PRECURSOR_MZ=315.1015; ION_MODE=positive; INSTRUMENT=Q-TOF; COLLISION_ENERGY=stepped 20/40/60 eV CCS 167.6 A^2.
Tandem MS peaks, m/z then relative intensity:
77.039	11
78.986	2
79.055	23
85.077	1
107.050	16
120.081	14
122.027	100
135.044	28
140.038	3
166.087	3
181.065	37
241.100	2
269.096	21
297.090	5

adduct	[M+H]+
precursor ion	C13H19N2O5S+
formula	C13H18N2O5S
rdbe	6
groups	carboxylic acid, amide, sulfonamide, benzene ring
smiles	CN(C(=O)CN(C)S(C)(=O)=O)C(C(=O)O)c1ccccc1
